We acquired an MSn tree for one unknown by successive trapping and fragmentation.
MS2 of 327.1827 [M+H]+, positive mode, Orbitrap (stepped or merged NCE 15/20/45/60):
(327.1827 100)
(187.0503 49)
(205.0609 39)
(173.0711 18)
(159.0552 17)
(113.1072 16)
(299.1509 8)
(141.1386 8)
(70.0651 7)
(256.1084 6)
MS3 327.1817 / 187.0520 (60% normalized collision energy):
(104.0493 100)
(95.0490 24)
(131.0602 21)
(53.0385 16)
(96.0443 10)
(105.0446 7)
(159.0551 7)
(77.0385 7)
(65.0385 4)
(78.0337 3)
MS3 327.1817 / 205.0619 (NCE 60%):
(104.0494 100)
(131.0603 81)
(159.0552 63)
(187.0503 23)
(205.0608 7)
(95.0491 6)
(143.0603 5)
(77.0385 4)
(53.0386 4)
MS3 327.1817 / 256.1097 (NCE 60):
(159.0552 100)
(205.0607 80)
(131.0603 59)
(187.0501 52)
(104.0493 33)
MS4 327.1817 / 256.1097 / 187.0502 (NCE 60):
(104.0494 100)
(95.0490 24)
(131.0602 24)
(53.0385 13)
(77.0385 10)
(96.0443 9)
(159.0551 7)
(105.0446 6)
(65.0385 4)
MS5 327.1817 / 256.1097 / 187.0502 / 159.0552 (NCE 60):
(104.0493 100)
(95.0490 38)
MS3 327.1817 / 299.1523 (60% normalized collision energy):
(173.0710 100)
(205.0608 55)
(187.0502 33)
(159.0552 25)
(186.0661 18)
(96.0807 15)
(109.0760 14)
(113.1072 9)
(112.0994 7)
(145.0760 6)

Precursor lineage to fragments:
C18H23N4O2+, minus C5H16NO2 gives C13H7N3+
C18H23N4O2+, minus C4H9N gives C14H14N3O2+, minus C4H7N gives C10H7N2O2+, minus CO gives C9H7N2O+
C18H23N4O2+, minus C2H4 gives C16H19N4O2+
Q: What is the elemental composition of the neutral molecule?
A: C18H22N4O2
Q: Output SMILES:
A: Cc1ccc2c(=O)c(C(=O)N3CCC(N4CCCC4)C3)c[nH]c2n1
